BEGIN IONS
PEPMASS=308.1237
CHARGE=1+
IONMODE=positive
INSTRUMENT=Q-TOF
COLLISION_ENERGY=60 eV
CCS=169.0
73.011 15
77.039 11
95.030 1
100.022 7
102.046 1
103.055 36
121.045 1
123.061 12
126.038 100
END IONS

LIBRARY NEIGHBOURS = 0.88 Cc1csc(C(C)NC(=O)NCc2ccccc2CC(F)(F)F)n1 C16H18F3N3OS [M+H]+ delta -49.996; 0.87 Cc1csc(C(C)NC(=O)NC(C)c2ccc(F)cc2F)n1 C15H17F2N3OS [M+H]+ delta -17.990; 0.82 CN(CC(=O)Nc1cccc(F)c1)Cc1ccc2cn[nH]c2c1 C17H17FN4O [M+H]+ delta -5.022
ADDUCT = [M+H]+
FORMULA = C15H18FN3OS
DIAGNOSTIC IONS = 77.039 = phenyl
NAME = 1-[1-(4-fluorophenyl)ethyl]-3-[1-(4-methyl-1,3-thiazol-2-yl)ethyl]urea
SMILES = Cc1csc(C(C)NC(=O)NC(C)c2ccc(F)cc2)n1
